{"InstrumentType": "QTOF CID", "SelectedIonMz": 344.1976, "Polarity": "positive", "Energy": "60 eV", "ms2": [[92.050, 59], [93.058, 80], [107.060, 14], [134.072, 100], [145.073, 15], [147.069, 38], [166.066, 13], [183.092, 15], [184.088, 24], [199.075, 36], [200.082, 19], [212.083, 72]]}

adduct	[M+H]+
candidate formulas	C10H27FN7O3P (+1.8 ppm), C19H25N3O3 (+2.1 ppm), C14H26ClN7O (+4.6 ppm), C19H25F4N (-5.8 ppm), C15H21N9O (+10.0 ppm); 40 CHNOPSFCl formulas within 10 ppm
formula	C19H25N3O3
fragments	212.083 C12H10N3O+, 200.082 C11H10N3O+, 184.088 C11H10N3+, 183.092 C12H11N2+, 147.069 C9H9NO+, 134.072 C7H8N3+, 93.058 C6H7N+, 92.050 C6H6N+
rdbe	9
smiles	CCOC1CC(Cc2nc(-c3cccc(NC(=O)C(C)C)c3)no2)C1
